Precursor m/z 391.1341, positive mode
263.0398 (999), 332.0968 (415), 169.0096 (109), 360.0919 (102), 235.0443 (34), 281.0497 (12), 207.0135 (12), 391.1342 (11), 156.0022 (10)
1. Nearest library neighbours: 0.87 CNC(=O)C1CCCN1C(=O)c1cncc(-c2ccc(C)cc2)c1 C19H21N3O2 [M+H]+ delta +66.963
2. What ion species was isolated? [M+H]+
3. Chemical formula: C19H20ClFN4O2
4. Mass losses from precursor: CH5N (methylamine) to 360.0919
5. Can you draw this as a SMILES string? CNC(=O)C1CCCN1C(=O)c1nn(-c2ccc(Cl)cc2F)c2c1CCC2
6. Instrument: Bruker timsTOF Pro 2
7. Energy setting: stepped 20/40/60 eV
8. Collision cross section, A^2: 195.2
